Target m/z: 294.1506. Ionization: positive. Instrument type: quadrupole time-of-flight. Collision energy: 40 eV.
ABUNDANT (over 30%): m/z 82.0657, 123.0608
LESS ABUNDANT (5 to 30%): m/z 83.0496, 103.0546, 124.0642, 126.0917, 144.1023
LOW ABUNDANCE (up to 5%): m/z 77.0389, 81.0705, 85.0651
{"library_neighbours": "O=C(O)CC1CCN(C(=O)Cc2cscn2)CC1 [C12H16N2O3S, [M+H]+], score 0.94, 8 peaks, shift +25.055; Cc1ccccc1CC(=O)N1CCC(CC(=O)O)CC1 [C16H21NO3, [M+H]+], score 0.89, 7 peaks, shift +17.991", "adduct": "[M+H]+", "candidate_formulas": "C16H20FNO3 (+2.1 ppm), C13H25Cl2N3 (+2.6 ppm), C10H21FN5O2P (+5.6 ppm), C13H24FNO3S (-9.4 ppm); 18 CHNOPSFCl formulas within 10 ppm", "formula": "C16H20FNO3", "smiles": "Cc1ccc(F)c(CC(=O)N2CCC(CC(=O)O)CC2)c1"}
